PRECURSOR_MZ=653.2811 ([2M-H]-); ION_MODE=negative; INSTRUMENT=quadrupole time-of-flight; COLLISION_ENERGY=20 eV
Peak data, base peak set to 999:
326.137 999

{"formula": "C15H17N7O2", "precursor_ion": "C30H33N14O4-", "fragments": "326.137 C15H16N7O2-"}
